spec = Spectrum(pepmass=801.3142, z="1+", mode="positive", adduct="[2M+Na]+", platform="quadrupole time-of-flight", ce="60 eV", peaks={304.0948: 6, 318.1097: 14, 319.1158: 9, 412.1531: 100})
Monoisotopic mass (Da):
389.1627
Provide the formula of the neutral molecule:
C24H23NO4
What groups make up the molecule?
amide; benzene ring
Suggested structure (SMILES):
CN(CC1COc2ccccc2O1)C(=O)c1ccccc1COc1ccccc1
